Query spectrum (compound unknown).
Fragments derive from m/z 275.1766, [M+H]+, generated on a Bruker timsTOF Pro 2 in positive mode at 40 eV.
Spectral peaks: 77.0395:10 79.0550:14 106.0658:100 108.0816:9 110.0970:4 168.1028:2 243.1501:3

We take [M+H]+, so the intact neutral weighs 275.1766 - 1.0073 = 274.1693 Da.
Formula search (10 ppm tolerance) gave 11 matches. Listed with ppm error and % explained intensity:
C9H22N8S +1.9 ppm, 89%
C16H22N2O2 +4.4 ppm, 93%
C11H20F2N6 -8.9 ppm, 89%
Checked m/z 243.1501 again - fits C15H19N2O+ under C16H22N2O2, nothing fits under C9H22N8S.
Note: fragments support C16H22N2O2 best. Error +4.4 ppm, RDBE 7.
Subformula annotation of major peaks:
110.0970 C7H12N+, loss of C9H11NO2
108.0816 C7H10N+, loss of C9H13NO2
106.0658 C7H8N+, loss of C9H15NO2
79.0550 C6H7+, loss of C10H16N2O2
77.0395 C6H5+, loss of C10H18N2O2
Cleavage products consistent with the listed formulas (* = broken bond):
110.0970 *N1CC2CCCC2(*)C1
108.0816 *Cc1cccnc1C
106.0658 *Cc1cccnc1C
Solution: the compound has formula C16H22N2O2 and SMILES COC(=O)C12CCCC1CN(Cc1cccnc1C)C2.
